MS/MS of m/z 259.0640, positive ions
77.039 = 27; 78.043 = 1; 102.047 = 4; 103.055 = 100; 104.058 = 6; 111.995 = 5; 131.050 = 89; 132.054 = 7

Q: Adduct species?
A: [M+H]+
Q: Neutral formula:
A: C14H11ClN2O
Q: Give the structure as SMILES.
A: c1cc(C(=O)Nc2ncccc2Cl)ccc1C=C
Q: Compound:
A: N-(3-chloropyridin-2-yl)-4-ethenylbenzamide
Q: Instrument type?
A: Bruker timsTOF Pro 2
Q: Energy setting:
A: 40 eV
Q: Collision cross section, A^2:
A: 155.6
